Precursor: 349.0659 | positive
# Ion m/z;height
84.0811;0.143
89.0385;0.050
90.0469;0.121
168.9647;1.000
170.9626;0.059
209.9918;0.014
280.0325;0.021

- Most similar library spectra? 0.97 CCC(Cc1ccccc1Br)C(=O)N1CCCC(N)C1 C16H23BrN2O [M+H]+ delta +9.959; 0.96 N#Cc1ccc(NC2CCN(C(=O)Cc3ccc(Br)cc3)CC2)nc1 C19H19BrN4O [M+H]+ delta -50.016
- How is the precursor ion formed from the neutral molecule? [M+H]+
- Which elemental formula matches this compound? C15H17BrN4O
- Can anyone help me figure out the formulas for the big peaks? 168.9647 C7H6Br+, 90.0469 C7H6+, 89.0385 C7H5+, 84.0811 C5H10N+
- What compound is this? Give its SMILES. O=C(Cc1ccccc1Br)N1CCCC1Cn1ccnn1
- Instrument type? Bruker timsTOF Pro 2
- Energy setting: 60 eV
- CCS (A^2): 240.8
